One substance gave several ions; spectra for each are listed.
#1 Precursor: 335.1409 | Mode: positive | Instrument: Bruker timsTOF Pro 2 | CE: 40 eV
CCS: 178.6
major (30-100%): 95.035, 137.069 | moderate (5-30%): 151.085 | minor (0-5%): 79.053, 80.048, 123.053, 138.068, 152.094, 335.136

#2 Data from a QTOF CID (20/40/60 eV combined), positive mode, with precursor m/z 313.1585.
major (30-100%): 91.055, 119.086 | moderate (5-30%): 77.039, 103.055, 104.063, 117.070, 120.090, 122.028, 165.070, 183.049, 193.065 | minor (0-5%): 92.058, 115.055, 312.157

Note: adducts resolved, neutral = 312.1517 from 335.1409 as [M+Na]+, 312.1512 from 313.1585 as [M+H]+.
What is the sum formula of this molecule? C15H24N2O3S
MS2 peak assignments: from the [M+Na]+ precursor, 151.085 C6H12N2NaO+, 137.069 C5H10N2NaO+, 95.035 C3H6NNaO+
Output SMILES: CCNC(=O)CN(CC)S(=O)(=O)c1c(C)cc(C)cc1C
Exam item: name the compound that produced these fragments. N-ethyl-2-(N-ethyl-2,4,6-trimethylbenzenesulfonamido)acetamide
